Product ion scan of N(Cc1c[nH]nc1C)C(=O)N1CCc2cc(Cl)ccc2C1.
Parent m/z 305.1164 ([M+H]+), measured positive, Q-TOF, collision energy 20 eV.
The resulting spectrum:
mz,RelativeIntensity,annotation
83.0612,525,C4H7N2+
95.0611,278,C5H7N2+
138.0671,314,
166.0430,67,C9H9ClN+
168.0584,101,C9H11ClN+
194.0372,530,C10H9ClNO+
211.0642,67,C10H12ClN2O+
223.0636,125,C11H12ClN2O+
305.1173,999,C15H18ClN4O+
